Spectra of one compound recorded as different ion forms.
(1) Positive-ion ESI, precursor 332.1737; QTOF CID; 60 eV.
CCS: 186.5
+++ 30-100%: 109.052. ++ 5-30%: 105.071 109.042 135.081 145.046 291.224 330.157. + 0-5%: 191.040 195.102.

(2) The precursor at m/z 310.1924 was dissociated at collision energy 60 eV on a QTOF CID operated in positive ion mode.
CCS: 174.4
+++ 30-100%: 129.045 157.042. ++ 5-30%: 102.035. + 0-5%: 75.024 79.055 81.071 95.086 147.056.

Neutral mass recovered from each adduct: 309.1845 from 332.1737 as [M+Na]+; 309.1851 from 310.1924 as [M+H]+.
- Identify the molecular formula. C19H23N3O
- Fragmentation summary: from the [M+Na]+ precursor, 135.081 C9H11O+, 109.052 C6H7NO+, 105.071 C8H9+
- Candidate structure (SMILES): CC(C)C1N(C(=O)c2cccc3nccnc23)CC12CCCC2
